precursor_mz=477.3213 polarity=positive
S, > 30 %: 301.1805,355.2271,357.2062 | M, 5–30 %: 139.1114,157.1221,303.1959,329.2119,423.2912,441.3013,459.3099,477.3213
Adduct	[M+H-H2O]+
Neutral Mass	494.3244
Formula	C28H46O7
Neutral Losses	H4O2 (two waters) to 441.3013
Class	Steroids and steroid derivatives / Bile acids, alcohols and derivatives
Smiles	C1=C2C(CCC3(C)C(C(C)(O)C(O)CC(C)(O)C(C)C)CCC23O)C2(C)CC(O)C(O)CC2C1=O
Name	Panuosterone
Reported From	Tapinella panuoides
Instrument	Orbitrap ID-X
Collision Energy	NCE 20%
